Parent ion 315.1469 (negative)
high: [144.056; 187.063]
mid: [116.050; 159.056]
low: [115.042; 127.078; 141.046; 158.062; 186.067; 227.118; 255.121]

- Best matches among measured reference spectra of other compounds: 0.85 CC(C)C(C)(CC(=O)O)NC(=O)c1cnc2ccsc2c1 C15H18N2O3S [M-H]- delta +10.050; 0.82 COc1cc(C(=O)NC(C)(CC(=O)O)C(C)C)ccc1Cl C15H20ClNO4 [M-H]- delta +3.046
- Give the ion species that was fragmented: [M-H]-
- Neutral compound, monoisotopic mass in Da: 316.1535
- Neutral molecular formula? C16H20N4O3
- Write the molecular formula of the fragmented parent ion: C16H19N4O3-
- Which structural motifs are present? carboxylic acid; amide; benzene ring
- SMILES: CC(C)C(C)(CC(=O)O)NC(=O)c1ccc(-n2ccnn2)cc1
- MS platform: Bruker timsTOF Pro 2
- Collision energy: 40 eV
- Collision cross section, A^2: 181.2
